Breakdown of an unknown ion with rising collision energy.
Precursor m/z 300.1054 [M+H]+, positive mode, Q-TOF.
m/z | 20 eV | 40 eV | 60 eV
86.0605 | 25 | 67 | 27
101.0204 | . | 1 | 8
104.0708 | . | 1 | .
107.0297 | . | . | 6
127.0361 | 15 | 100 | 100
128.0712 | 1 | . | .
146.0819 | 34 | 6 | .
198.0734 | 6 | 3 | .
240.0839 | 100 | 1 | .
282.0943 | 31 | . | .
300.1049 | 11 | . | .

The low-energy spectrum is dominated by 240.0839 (C12H12F2NO2+), the high-energy spectrum by 127.0361 (C7H5F2+).
For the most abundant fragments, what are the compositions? 282.0943 C14H14F2NO3+; 240.0839 C12H12F2NO2+; 146.0819 C6H12NO3+; 127.0361 C7H5F2+; 86.0605 C4H8NO+. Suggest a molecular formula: C14H15F2NO4. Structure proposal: N1(C(=O)Cc2c(F)cccc2F)CCOCC1CC(=O)O.
